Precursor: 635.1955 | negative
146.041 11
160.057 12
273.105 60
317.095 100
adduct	[2M-H]-
formula	C16H15FN2O4
smiles	O=C(O)CC1COCCN1C(=O)c1cc(F)cc2cccnc12
instrument	Bruker timsTOF Pro 2
collision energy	40 eV
ccs	231.4
